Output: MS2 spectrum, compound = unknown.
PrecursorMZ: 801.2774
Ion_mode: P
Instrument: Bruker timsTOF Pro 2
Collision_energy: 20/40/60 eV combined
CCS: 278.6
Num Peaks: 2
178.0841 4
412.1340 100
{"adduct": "[2M+Na]+", "neutral_mass": "389.1439", "precursor_ion": "C42H42F4N2NaO8+", "fragments": "178.0841 C8H13NNaO2+", "formula": "C21H21F2NO4", "rdbe": "11", "groups": "carboxylic acid, amide, benzene ring, aryl fluoride", "smiles": "O=C(O)CCN(C(=O)c1ccc(-c2ccc(F)cc2)cc1F)C1CCOCC1"}
